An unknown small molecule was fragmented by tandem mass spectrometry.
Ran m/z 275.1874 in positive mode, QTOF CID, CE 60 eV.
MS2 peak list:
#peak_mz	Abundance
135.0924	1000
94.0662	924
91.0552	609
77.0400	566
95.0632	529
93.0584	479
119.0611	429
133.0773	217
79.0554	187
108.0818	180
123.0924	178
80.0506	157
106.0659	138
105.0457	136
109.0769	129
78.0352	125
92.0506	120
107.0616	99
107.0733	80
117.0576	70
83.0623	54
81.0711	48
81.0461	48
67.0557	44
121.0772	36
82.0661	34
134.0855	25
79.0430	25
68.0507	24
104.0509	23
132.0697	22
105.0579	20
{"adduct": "[M+H]+", "formula": "C15H22N4O", "smiles": "Cn1nc(C2CC2)cc1CNC(=O)C1CC(N)C2CC12"}
